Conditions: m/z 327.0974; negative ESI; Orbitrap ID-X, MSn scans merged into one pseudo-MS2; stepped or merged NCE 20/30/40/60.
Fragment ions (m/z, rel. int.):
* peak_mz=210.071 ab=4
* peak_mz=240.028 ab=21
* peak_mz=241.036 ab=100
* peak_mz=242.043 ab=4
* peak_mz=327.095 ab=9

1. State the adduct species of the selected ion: [M-H]-
2. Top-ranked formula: C18H17FN2OS
3. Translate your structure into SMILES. CC(=O)NCCSc1c(-c2ccc(F)cc2)[nH]c2ccccc12
4. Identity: N-[2-[[2-(4-fluorophenyl)-1H-indol-3-yl]sulfanyl]ethyl]acetamide
